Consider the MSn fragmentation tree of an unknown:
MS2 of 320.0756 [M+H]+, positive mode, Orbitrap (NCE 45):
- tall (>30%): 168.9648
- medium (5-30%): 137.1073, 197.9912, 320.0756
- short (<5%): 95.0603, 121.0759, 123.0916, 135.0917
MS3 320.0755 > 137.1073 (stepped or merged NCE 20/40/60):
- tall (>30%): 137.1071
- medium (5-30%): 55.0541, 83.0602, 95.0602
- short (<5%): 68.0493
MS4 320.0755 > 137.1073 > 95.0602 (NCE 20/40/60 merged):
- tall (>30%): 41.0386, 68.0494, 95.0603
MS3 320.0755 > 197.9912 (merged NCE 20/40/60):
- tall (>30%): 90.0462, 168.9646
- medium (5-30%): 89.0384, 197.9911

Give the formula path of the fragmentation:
C15H19BrN3+ -(C7H6BrN)-> C8H13N2+ -(C3H6)-> C5H7N2+
C15H19BrN3+ -(C7H10N2)-> C8H9BrN+
FORMULA	C15H18BrN3
NAME	1-({1-[(3-bromophenyl)methyl]azetidin-3-yl}methyl)-4-methyl-1H-pyrazole
SMILES	Cc1cnn(CC2CN(Cc3cccc(Br)c3)C2)c1
